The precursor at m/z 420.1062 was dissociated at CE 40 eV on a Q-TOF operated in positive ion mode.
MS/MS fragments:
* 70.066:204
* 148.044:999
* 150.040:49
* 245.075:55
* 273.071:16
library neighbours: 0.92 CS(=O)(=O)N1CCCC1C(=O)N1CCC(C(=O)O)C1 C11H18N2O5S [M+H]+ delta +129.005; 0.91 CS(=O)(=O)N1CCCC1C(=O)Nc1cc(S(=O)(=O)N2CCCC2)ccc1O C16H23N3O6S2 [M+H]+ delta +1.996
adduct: [M+H]+
formula: C16H22FN3O5S2
diagnostic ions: 70.066 = pyrrolinium (proline/pyrrolidine immonium)
smiles: CS(=O)(=O)N1CCCC1C(=O)N1CCN(S(=O)(=O)c2ccccc2F)CC1
